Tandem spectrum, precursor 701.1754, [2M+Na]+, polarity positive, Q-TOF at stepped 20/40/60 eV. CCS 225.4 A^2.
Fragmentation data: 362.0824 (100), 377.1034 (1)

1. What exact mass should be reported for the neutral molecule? 339.0929
2. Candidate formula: C19H17NO3S
3. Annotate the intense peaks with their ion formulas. 362.0824 C19H17NNaO3S+
